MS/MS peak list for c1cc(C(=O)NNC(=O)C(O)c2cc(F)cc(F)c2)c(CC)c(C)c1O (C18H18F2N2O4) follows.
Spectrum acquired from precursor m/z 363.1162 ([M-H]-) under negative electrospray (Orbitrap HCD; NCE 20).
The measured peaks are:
+++ [>30%]: 363.115, 201.048
++ [5-30%]: 227.027, 178.087, 85.004, 41.998
+ [<5%]: 193.098, 184.021, 135.082
